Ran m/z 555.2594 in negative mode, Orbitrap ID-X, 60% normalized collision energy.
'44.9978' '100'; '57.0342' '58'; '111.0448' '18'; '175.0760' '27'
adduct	[M+HCOO]-
candidate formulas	C19H42F3N4O4PS (-0.9 ppm), C30H38O7 (-1.1 ppm), C19H40ClN8O4P (+2.6 ppm), C19H39F5N6S2 (+2.8 ppm), C25H48Cl2N2S2 (-4.7 ppm); 112 CHNOPSFCl formulas within 5 ppm
formula	C30H38O7
fragments	175.0760 C11H11O2-; 111.0448 C6H7O2-; 57.0342 C3H5O-; 44.9978 CHO2-
rdbe	12
class	Prenol lipids
smiles	C=C1C(=O)OC2CC(C)C3(O)C=C(C(C)=O)C4(CC3CC12)C(=O)OC1CC(C)C(CCC(C)=O)=CCC14
